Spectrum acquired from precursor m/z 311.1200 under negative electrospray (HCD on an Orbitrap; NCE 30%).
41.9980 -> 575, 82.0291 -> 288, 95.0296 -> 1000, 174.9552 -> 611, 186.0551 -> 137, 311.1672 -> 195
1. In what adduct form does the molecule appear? [M-H]-
2. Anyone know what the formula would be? C18H17FN2O2
3. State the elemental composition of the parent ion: C18H16FN2O2-
4. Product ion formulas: 186.0551 C11H8NO2-; 95.0296 C6H4F-; 41.9980 CNO-
5. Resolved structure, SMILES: O=C(NCC1CC(=O)N(c2ccccc2)C1)c1ccccc1F
